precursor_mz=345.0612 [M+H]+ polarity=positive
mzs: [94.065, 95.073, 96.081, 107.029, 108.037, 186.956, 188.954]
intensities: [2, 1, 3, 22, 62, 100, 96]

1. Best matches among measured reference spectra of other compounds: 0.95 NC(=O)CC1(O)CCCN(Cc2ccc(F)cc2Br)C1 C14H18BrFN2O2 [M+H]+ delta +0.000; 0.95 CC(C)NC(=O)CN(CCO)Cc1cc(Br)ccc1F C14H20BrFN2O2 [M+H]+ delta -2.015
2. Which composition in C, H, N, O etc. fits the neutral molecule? C14H18BrFN2O2
3. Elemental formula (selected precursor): C14H19BrFN2O2+
4. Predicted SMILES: NC(=O)CC1(O)CCCN(Cc2ccc(Br)cc2F)C1
5. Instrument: Bruker timsTOF Pro 2
6. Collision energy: 60 eV
7. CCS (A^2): 167.4
